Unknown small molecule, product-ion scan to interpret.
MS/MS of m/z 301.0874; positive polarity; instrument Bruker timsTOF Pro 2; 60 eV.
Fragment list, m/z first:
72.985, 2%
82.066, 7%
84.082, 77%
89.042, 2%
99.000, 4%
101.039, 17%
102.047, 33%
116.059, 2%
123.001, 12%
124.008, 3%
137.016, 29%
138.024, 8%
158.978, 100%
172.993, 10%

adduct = [M+H]+
formula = C14H18Cl2N2O
smiles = O=C(CCc1ccc(Cl)cc1Cl)NC1CCCNC1
name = 3-(2,4-dichlorophenyl)-N-(piperidin-3-yl)propanamide
